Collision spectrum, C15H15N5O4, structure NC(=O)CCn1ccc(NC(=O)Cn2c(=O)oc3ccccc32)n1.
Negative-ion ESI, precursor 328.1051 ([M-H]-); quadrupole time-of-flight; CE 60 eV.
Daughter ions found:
strong (>30%): 93.0329 106.0400 118.0294 120.0439 134.0251
medium (5-30%): 108.0204 132.0448
